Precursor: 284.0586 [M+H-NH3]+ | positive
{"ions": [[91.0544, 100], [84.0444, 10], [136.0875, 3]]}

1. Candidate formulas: C12H16N2O5S (-0.4 ppm), C10H18FO7P (+1.5 ppm), C16H16N2S2 (+7.9 ppm); 57 CHNOPSFCl formulas within 10 ppm
2. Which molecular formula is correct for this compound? C12H16N2O5S
3. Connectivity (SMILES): Cc1ccc(S(=O)(=O)NC(CCC(N)=O)C(=O)O)cc1
4. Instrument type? Bruker timsTOF Pro 2
5. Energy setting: 40 eV
6. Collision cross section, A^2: 163.8
